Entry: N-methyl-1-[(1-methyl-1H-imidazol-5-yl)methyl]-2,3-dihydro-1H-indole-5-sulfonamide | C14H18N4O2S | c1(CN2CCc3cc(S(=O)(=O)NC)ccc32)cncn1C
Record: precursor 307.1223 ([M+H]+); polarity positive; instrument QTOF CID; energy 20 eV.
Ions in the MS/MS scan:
212.119 <100.0> C13H14N3+
276.081 <68.9> C13H14N3O2S+
95.061 <39.5> C5H7N2+
307.122 <22.8> C14H19N4O2S+
228.114 <17.3>
278.078 <4.6>
225.069 <2.9> C10H13N2O2S+
